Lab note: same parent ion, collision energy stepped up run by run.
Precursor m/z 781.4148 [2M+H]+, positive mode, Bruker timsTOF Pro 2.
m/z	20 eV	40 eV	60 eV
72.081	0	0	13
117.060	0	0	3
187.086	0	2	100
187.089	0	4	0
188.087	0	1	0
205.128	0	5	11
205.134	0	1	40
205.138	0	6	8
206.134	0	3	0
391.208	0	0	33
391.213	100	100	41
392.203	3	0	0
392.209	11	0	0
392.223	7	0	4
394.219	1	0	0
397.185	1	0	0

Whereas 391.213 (C23H27N4O2+) is the most intense fragment under gentle conditions, 187.086 (C11H11N2O+) prevails under harsh ones.
1. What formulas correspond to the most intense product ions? 391.213 C23H27N4O2+; 205.134 C12H17N2O+; 187.086 C11H11N2O+; 72.081 C4H10N+
2. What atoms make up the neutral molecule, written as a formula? C23H26N4O2
3. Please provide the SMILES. CCN(C(=O)CCc1nc2c(C)cccc2[nH]1)C1CCN(c2ccccc2)C1=O
